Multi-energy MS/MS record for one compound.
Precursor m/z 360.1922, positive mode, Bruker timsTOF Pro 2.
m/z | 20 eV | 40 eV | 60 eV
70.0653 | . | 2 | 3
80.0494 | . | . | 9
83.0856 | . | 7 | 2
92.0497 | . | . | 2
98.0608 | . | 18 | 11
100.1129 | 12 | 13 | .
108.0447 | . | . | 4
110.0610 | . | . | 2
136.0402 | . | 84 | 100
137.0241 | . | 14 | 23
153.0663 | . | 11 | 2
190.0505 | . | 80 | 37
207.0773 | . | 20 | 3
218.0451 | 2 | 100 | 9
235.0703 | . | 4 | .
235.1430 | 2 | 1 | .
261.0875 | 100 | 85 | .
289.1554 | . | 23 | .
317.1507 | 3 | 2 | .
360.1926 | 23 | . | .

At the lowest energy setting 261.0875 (C13H13N2O4+) is the base peak; at the highest, 136.0402 (C7H6NO2+) is.
1. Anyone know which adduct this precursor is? [M+H]+
2. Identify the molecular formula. C19H25N3O4
3. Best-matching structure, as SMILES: CN1CC(C(=O)Nc2ccc(C(=O)NC3CCCCC3)c(O)c2)CC1=O
4. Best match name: N-[4-(cyclohexylcarbamoyl)-3-hydroxyphenyl]-1-methyl-5-oxopyrrolidine-3-carboxamide
